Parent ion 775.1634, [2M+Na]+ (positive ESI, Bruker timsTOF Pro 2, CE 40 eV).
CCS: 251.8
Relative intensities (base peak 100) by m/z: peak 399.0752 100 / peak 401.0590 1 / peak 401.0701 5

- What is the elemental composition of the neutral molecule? C19H15F3N2OS
- Ring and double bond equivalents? 12
